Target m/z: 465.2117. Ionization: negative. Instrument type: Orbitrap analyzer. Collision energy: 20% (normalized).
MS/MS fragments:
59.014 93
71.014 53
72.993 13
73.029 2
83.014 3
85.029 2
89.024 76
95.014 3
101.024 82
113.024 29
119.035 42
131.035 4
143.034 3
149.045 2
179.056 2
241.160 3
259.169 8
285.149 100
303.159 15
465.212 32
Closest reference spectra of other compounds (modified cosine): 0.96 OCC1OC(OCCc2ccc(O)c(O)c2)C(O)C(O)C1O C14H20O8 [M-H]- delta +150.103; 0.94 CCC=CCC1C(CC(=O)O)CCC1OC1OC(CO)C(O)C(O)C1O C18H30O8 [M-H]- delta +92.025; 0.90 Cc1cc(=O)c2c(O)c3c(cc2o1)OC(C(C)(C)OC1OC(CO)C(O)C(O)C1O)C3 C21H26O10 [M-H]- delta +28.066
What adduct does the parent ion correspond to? [M-H]-
Formulas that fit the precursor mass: C18H35N4O8P (-0.6 ppm), C21H34N6O2S2 (+1.1 ppm), C24H34O9 (-2.8 ppm), C18H33ClF2N8S (-3.4 ppm), C13H30F4N10O2S (-4.3 ppm); 99 CHNOPSFCl formulas within 5 ppm
What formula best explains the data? C24H34O9
What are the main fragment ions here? 303.159 C18H23O4-; 285.149 C18H21O3-; 119.035 C4H7O4-; 113.024 C5H5O3-; 101.024 C4H5O3-; 89.024 C3H5O3-; 71.014 C3H3O2-; 59.014 C2H3O2-
What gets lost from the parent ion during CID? C6H10O5 (an anhydrohexose) to 303.159; C6H12O6 (a hexose) to 285.149
Putative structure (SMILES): CC(C)=CCc1cc(OC2OC(CO)C(O)C(O)C2O)cc(CC=C(C)C)c1C(O)C(=O)O
